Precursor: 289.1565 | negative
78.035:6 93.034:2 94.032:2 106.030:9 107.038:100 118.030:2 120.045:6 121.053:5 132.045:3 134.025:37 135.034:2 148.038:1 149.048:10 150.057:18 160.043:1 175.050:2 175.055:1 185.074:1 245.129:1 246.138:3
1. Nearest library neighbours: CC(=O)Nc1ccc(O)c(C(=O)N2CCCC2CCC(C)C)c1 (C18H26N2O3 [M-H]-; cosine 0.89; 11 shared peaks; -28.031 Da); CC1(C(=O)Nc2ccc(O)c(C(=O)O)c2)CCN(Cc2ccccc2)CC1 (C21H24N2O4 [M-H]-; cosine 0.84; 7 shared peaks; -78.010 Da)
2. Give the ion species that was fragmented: [M-H]-
3. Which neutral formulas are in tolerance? C16H22N2O3 (+2.5 ppm), C14H19FN6 (-6.0 ppm), C10H23N6O2P (+6.1 ppm), C11H22F4N2O2 (+7.0 ppm), C11H20F2N6O (-10.0 ppm); 15 CHNOPSFCl formulas within 10 ppm
4. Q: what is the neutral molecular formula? C16H22N2O3
5. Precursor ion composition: C16H21N2O3-
6. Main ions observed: 150.057 C8H8NO2-; 149.048 C8H7NO2-; 134.025 C7H4NO2-; 121.053 C7H7NO-; 120.045 C7H6NO-; 107.038 C6H5NO-; 106.030 C6H4NO-; 78.035 C5H4N-
7. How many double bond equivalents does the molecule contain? 7
8. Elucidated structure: c1(NC(C)=O)ccc(O)c(C(=O)N2CCCCCCC2)c1
9. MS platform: Bruker timsTOF Pro 2
10. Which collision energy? 60 eV
11. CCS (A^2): 173.4
